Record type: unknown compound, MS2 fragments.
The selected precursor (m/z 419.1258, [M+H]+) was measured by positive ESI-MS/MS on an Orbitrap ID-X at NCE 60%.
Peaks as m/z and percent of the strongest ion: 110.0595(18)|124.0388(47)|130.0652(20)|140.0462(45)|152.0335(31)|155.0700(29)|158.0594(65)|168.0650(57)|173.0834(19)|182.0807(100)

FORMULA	C20H22N2O6S
SMILES	COc1cc(NS(=O)(=O)c2ccc(-c3c(C)noc3C)cc2)cc(OC)c1OC
NAME	4-(3,5-DIMETHYL-1,2-OXAZOL-4-YL)-N-(3,4,5-TRIMETHOXYPHENYL)BENZENE-1-SULFONAMIDE
